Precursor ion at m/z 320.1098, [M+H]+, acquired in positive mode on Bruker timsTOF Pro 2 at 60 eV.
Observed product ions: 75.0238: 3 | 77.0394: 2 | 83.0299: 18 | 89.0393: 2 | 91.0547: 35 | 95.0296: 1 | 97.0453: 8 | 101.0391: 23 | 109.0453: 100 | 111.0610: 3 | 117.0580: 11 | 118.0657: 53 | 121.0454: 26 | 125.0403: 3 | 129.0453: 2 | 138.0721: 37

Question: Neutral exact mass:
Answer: 319.1020
Question: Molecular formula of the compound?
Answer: C17H15F2NO3
Question: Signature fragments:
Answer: 109.0453 = fluorobenzyl; 91.0547 = benzyl/tropylium
Question: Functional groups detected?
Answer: carboxylic acid; amide; benzene ring; aryl fluoride
Question: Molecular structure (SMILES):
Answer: O=C(Cc1cccc(F)c1)NC(Cc1ccc(F)cc1)C(=O)O
Question: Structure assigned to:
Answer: 3-(4-fluorophenyl)-2-[2-(3-fluorophenyl)acetamido]propanoic acid
